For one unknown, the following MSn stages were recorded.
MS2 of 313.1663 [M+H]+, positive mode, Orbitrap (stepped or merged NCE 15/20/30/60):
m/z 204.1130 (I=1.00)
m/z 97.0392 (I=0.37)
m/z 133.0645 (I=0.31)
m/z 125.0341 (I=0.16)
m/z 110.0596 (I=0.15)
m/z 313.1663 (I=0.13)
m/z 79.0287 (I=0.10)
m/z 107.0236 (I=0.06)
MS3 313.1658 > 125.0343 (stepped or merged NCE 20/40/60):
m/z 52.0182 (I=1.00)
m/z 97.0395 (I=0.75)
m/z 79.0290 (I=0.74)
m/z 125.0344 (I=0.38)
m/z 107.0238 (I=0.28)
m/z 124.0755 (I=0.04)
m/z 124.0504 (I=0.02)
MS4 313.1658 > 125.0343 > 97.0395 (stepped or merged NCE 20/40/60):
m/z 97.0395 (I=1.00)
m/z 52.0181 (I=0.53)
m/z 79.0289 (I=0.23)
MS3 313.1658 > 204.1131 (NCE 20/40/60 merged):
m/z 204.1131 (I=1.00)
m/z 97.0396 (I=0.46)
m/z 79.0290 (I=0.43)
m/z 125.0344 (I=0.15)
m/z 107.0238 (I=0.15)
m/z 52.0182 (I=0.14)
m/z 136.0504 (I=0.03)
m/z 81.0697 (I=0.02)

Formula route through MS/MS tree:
C17H21N4O2+ -(C6H7NO)-> C11H14N3O+
Neutral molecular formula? C17H20N4O2
Output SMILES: Cc1cnccc1OCC1CCN(C(=O)c2cnccn2)CC1
What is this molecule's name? 2-(4-{[(3-methylpyridin-4-yl)oxy]methyl}piperidine-1-carbonyl)pyrazine
